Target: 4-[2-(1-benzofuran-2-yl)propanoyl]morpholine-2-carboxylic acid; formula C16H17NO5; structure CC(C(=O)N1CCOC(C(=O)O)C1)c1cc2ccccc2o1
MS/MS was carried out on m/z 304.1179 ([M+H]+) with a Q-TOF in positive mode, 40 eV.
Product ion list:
    86.061=15 C4H8NO+
    91.055=4 C7H7+
    115.055=11 C9H7+
    117.070=28 C9H9+
    127.055=4 C10H7+
    130.051=6 C5H8NO3+
    132.066=3 C5H10NO3+
    145.066=100 C10H9O+
Ion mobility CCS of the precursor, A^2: 168.7
